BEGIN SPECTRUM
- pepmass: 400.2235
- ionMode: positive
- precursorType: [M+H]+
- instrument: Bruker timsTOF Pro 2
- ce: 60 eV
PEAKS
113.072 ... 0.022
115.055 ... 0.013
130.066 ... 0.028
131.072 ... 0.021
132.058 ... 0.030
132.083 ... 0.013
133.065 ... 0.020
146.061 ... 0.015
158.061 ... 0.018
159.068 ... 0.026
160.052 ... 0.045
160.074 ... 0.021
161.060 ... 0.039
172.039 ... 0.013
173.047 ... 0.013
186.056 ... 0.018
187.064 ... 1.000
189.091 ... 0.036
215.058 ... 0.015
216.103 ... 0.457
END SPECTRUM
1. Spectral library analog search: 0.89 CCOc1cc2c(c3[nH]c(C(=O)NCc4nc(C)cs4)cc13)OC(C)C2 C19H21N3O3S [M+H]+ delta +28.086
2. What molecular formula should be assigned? C22H29N3O4
3. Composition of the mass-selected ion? C22H30N3O4+
4. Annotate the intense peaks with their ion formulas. 216.103 C13H14NO2+; 187.064 C11H9NO2+
5. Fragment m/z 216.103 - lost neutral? C9H16N2O2
6. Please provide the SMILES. C(C)(C)C(=O)N1CCN(C(=O)c2cc3c(OCC)cc4c(c3[nH]2)OC(C)C4)CC1
